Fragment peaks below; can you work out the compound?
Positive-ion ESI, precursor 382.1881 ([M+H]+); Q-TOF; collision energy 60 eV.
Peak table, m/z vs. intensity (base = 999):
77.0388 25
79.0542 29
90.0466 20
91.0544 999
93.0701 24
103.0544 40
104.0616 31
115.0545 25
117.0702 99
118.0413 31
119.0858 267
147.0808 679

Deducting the [M+H]+ adduct from the precursor gives 382.1881 - 1.0073 = 381.1808 Da.
formula_candidates=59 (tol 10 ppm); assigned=C20H23N5O3; error=+1.9 ppm; rdbe=12
So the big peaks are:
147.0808 C10H11O+, loss of C10H13N5O2
119.0858 C9H11+, loss of C11H13N5O3
118.0413 C6H4N3+, loss of C14H20N2O3
117.0702 C9H9+, loss of C11H15N5O3
104.0616 C8H8+, loss of C12H16N5O3
103.0544 C8H7+, loss of C12H17N5O3
91.0544 C7H7+, loss of C13H17N5O3; benzyl/tropylium
Proposed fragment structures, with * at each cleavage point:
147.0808 *C(=O)c1ccc(CCC)cc1
119.0858 *c1ccc(CCC)cc1
117.0702 *c1ccc(CCC)cc1
104.0616 *CCc1ccc(*)cc1
Best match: C(CC)c1ccc(C(=O)N2CCOCC2c2noc(-c3cnn(C)c3)n2)cc1 [C20H23N5O3]
